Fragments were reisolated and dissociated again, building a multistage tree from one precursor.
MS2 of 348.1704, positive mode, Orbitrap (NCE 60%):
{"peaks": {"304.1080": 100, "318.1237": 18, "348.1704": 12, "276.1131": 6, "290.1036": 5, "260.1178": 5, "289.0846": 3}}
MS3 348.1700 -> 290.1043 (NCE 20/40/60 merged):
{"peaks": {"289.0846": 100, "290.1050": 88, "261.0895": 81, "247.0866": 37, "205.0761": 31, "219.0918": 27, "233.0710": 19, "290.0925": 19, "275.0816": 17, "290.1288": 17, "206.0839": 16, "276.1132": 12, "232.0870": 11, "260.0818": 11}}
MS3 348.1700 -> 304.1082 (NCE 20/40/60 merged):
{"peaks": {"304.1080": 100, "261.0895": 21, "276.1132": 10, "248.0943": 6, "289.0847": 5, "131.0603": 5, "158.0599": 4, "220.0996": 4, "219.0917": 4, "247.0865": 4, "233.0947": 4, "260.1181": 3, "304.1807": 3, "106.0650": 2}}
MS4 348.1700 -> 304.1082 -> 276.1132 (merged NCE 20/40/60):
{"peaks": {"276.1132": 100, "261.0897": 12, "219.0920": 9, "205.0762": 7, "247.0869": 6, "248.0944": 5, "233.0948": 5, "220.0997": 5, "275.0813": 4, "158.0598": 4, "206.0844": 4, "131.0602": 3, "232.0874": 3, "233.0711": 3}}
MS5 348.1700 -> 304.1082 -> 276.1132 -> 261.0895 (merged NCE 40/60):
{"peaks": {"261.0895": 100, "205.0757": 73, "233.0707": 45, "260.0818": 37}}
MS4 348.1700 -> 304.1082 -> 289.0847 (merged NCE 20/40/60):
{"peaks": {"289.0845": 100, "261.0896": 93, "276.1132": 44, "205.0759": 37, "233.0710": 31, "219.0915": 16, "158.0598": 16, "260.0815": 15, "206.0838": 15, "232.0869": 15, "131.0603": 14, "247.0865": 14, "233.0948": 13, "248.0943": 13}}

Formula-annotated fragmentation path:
C21H22N3O2+ -(C3H8)-> C18H14N3O2+ -(CO)-> C17H14N3O+ -(CH3)-> C16H11N3O+
C21H22N3O2+ -(C3H8)-> C18H14N3O2+ -(CH3)-> C17H11N3O2+
adduct: [M+H]+
formula: C21H21N3O2
name: Coumarin 30
smiles: O=c1oc2cc(N(CC)CC)ccc2cc1-c1nc2ccccc2n1C
